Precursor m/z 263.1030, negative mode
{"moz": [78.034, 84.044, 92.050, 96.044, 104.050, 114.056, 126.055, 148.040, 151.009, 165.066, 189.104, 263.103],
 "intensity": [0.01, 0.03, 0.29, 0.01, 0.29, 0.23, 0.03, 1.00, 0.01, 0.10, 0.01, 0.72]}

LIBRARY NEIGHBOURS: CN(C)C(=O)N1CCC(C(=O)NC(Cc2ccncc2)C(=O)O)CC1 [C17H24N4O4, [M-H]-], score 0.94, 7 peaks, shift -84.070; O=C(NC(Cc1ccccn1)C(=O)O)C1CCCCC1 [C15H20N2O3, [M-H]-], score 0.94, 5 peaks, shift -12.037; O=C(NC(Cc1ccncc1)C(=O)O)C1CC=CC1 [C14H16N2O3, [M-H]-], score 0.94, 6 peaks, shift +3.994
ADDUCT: [M-H]-
FORMULA: C13H16N2O4
FRAGMENTS: 165.066 C8H9N2O2-, 148.040 C8H6NO2-, 114.056 C5H8NO2-, 104.050 C7H6N-, 92.050 C6H6N-
GROUPS: carboxylic acid, amide, pyridine
SMILES: O=C(NC(Cc1ccncc1)C(=O)O)C1CCOC1
NAME: 2-[(oxolan-3-yl)formamido]-3-(pyridin-4-yl)propanoic acid
INSTRUMENT: Bruker timsTOF Pro 2
COLLISION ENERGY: 20 eV
CCS: 172.0
